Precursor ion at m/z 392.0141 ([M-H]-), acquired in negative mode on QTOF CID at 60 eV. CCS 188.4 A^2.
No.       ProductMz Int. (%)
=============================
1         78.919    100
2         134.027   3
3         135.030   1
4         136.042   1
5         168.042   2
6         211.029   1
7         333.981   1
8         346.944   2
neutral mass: 393.0212
formula: C17H16BrNO5
fragments: 78.919 Br-
smiles: CCOc1c(Br)cc(C(=O)Nc2ccc3c(c2)OCO3)cc1OC
